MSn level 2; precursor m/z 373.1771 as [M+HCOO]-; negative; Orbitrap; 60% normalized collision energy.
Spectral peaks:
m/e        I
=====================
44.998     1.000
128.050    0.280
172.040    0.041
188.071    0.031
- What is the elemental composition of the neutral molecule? C19H24N2O3
- Enter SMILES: COC(=O)c1cn(CC(=O)NC2CCCCCC2)c2ccccc12
